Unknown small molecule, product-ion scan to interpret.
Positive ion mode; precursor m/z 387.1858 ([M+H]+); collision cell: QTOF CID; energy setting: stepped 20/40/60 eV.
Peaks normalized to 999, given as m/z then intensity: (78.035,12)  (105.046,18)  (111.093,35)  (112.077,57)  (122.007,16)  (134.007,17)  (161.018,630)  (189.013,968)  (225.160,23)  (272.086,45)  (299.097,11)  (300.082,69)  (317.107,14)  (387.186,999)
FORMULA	C20H26N4O2S
SMILES	CC(C)C(C)NC(=O)C1CCN(C(=O)c2cnc(-c3ccccn3)s2)CC1
